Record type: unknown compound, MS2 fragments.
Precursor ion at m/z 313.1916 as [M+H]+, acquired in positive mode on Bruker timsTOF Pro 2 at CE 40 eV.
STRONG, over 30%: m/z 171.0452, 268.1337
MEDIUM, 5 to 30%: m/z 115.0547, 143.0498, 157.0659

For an [M+H]+ ion, the uncharged species has mass 313.1916 - 1.0073 = 312.1843 Da.
Even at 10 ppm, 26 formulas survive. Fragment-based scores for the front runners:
C12H24N8S -0.4 ppm, 94%
C19H24N2O2 +1.7 ppm, 100%
C9H22F2N8O2 +3.0 ppm, 91%
C14H25ClN6 +4.5 ppm, 96%
Since C19H24N2O2 explains more fragment intensity than any rival, it was chosen (+1.7 ppm, RDBE 9).
Annotated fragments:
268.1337 C17H18NO2+, loss of dimethylamine or ethylamine (C2H7N)
171.0452 C11H7O2+, loss of C8H18N2
157.0659 C11H9O+, loss of C8H16N2O
143.0498 C10H7O+, loss of C9H18N2O
115.0547 C9H7+, loss of C10H18N2O2
Product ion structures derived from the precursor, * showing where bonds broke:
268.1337 *CC1CCCCN1C(=O)c1cccc(-c2ccoc2)c1
171.0452 *C(=O)c1cccc(-c2ccoc2)c1
143.0498 *c1cccc(-c2ccoc2)c1
Pretty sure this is ({1-[3-(furan-3-yl)benzoyl]piperidin-2-yl}methyl)dimethylamine, C19H24N2O2, SMILES CN(C)CC1CCCCN1C(=O)c1cccc(-c2ccoc2)c1.
